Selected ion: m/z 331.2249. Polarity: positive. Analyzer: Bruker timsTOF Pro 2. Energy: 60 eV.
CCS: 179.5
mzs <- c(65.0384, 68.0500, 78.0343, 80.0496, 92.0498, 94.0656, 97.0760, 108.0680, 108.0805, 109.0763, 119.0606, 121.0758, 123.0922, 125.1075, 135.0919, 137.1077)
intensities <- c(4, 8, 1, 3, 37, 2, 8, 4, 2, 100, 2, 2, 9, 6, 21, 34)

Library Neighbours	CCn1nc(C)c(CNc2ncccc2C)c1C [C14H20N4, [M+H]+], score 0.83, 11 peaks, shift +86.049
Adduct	[M+H]+
Neutral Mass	330.2168
Formula	C17H26N6O
Fragments	137.1077 C8H13N2+, 135.0919 C8H11N2+, 123.0922 C7H11N2+, 109.0763 C6H9N2+, 92.0498 C6H6N+
Smiles	CCn1nc(C)c(CNC(=O)NCc2cccnc2N(C)C)c1C
